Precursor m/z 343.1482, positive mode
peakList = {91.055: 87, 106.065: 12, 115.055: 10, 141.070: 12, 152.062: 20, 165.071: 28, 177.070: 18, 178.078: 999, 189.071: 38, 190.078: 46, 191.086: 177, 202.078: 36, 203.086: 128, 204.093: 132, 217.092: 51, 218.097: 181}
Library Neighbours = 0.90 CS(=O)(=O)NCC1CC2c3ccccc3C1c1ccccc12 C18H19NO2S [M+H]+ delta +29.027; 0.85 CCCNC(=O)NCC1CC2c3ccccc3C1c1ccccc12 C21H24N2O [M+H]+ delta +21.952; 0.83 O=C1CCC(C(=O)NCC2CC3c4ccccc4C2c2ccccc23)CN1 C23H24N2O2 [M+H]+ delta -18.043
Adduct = [M+H]+
Neutral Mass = 342.1402
Candidate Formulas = C19H22N2O2S (+2.1 ppm), C24H19FO (-3.1 ppm), C11H21ClF2N6O2 (+7.8 ppm), C10H21F2N6O3P (+8.3 ppm); 66 CHNOPSFCl formulas within 10 ppm
Formula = C19H22N2O2S
Precursor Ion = C19H23N2O2S+
Fragments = 218.097 C16H12N+; 204.093 C16H12+; 203.086 C16H11+; 191.086 C15H11+; 190.078 C15H10+; 189.071 C15H9+; 178.078 C14H10+; 91.055 C7H7+
Diagnostic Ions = 91.055 = benzyl/tropylium
Rdbe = 10
Smiles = c1ccc2c(c1)C1CC(CNS(=O)(=O)N(C)C)C2c2ccccc21
Instrument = Bruker timsTOF Pro 2
Collision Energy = 60 eV
Ccs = 175.7
